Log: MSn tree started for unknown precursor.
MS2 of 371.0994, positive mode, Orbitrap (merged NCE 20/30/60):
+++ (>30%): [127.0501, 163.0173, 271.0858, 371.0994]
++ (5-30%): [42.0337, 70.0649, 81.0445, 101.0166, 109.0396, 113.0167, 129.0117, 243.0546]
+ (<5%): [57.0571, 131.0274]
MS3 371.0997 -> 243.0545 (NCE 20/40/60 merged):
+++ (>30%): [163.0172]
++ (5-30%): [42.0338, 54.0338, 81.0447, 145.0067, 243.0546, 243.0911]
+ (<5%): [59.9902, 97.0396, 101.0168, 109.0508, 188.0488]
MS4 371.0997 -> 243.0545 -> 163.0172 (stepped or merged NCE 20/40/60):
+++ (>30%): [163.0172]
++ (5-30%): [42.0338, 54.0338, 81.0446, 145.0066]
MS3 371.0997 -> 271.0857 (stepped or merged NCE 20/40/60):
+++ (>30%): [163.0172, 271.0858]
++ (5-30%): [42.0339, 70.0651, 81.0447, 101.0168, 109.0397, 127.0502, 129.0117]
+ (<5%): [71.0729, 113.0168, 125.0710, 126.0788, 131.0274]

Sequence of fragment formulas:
C12H18F3N4O4S+ -(C4H7F3O)-> C8H11N4O3S+
C12H18F3N4O4S+ -(C2H3F3O)-> C10H15N4O3S+
Selected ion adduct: [M+H]+
Formula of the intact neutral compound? C12H17F3N4O4S
Structure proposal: c1(S(=O)(=O)N2CCCN(C(=O)OCC(F)(F)F)CC2)cn(C)cn1
